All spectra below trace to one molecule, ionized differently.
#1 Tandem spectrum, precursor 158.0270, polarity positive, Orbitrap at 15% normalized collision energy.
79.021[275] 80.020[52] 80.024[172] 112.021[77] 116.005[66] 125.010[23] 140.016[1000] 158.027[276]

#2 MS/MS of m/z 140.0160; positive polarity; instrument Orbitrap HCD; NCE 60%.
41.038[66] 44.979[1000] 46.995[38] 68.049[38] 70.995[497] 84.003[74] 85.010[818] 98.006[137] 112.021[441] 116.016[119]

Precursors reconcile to 157.0197 from 158.0270 as [M+H]+, 157.0193 from 140.0160 as [M+H-H2O]+.
1. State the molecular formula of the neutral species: C6H7NO2S
2. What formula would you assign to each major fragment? from the [M+H]+ precursor, 140.016 C6H6NOS+, 112.021 C5H6NS+
3. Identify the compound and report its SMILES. n1cscc1CCC(=O)O
